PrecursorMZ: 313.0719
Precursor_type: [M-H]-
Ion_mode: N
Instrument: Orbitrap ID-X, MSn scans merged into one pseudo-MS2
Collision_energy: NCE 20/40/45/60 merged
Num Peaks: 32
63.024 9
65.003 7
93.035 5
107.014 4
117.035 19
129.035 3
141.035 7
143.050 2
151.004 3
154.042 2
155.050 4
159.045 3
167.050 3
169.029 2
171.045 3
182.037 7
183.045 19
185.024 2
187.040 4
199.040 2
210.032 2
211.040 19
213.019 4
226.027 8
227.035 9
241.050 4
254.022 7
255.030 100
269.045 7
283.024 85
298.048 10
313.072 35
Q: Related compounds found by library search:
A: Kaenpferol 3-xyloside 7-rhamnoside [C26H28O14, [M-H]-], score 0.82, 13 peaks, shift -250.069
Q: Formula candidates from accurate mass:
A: C17H14O6 (+0.4 ppm), C16H9F3N4 (+4.0 ppm), C9H12FN8O2P (-4.2 ppm); 35 CHNOPSFCl formulas within 5 ppm
Q: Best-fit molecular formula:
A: C17H14O6
Q: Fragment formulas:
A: 298.048 C16H10O6-, 283.024 C15H7O6-, 269.045 C15H9O5-, 255.030 C14H7O5-, 254.022 C14H6O5-, 241.050 C14H9O4-, 93.035 C6H5O-, 63.024 C5H3-
Q: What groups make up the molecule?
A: phenol, methoxy, benzene ring
Q: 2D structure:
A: COc1ccc(-c2oc3cc(O)cc(O)c3c(=O)c2OC)cc1
Q: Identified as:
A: Ermanin
Q: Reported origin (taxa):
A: Tanacetum microphyllum, Agnorhiza bolanderi and 7 more
